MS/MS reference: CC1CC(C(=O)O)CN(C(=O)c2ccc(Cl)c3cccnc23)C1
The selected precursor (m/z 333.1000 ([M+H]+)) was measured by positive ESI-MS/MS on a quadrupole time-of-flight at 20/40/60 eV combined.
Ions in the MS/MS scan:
126.035/7; 127.042/7; 162.012/35; 190.007/100; 208.017/6; 333.100/39
CCS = 171.2
